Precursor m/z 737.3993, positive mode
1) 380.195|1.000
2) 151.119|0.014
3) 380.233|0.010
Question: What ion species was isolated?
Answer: [2M+Na]+
Question: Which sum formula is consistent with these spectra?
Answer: C20H27N3O3
Question: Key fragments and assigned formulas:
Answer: 380.195 C20H27N3NaO3+
Question: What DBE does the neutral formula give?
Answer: 9
Question: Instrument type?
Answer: Bruker timsTOF Pro 2
Question: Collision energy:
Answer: 60 eV
Question: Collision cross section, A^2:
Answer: 275.4
